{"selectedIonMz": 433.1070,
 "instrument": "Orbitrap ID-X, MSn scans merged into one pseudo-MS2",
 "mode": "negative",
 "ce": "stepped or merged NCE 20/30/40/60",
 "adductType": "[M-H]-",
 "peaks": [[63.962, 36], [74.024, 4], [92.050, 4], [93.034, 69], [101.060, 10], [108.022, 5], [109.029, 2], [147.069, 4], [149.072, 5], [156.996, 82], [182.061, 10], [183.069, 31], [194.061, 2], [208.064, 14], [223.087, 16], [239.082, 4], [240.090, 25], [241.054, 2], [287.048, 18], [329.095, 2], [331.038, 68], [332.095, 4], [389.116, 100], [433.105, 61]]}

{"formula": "C20H22N2O7S", "neutral_losses": "CO2 (carbon dioxide) to 389.116", "smiles": "CC(C)(C)C(=O)Oc1ccc(S(=O)(=O)Nc2ccccc2C(=O)NCC(=O)O)cc1", "name": "Sivelestat"}
